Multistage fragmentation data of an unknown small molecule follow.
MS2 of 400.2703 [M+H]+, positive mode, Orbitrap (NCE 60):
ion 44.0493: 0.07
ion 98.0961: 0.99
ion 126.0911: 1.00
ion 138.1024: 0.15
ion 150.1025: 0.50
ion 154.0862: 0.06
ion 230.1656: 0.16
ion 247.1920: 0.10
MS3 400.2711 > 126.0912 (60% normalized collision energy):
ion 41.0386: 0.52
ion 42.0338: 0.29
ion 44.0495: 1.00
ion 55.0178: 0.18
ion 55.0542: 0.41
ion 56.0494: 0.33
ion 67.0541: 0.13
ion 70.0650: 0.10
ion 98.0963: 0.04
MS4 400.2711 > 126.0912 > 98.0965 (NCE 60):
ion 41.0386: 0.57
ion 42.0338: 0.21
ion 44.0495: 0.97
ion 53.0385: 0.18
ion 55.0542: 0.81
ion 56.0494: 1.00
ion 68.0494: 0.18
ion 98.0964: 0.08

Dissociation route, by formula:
C22H34N5O2+ -(C15H22N4O)-> C7H12NO+ -(CO)-> C6H12N+
formula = C22H33N5O2
smiles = C1CC2(NC(=O)CN3CCCCCC3=O)CCCC2N1c1cc(C)nc(CC)n1
